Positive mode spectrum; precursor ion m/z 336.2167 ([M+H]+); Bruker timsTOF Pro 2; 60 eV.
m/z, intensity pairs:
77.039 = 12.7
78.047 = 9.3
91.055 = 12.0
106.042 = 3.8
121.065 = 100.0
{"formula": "C19H29NO4", "smiles": "COc1ccc(COCC(O)CN2CCOC3CCCCC32)cc1"}
